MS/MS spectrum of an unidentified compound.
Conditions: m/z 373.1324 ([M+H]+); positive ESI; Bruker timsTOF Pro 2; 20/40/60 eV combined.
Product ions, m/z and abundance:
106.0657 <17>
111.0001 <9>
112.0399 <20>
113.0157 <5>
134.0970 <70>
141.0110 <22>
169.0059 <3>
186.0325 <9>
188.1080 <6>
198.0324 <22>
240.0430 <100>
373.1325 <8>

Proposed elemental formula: C20H21ClN2O3
What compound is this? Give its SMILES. O=C(COc1cccc(Cl)c1)NCCC(=O)N1CCCc2ccccc21
